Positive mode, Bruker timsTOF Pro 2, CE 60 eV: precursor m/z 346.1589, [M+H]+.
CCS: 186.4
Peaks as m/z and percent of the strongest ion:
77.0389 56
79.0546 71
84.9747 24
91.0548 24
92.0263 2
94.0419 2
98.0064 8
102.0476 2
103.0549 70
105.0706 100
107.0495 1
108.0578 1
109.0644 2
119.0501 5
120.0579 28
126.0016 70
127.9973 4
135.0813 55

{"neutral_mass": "345.1511", "formula": "C18H23N3O2S", "smiles": "COc1ccc(CCN2CCN(C(=O)c3csnc3C)CC2)cc1", "name": "1-[2-(4-methoxyphenyl)ethyl]-4-(3-methyl-1,2-thiazole-4-carbonyl)piperazine"}
